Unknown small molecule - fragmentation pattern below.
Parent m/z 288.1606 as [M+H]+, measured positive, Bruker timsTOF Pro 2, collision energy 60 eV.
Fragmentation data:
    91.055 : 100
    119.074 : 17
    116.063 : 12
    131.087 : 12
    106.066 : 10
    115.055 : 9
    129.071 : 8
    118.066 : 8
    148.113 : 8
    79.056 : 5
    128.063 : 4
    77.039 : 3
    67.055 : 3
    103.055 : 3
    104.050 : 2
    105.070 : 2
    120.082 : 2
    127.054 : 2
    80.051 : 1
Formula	C17H21NO3
Smiles	c1cccc(C(CC)(CNC(=O)C2CC=CC2)C(=O)O)c1
Name	2-{[(cyclopent-3-en-1-yl)formamido]methyl}-2-phenylbutanoic acid
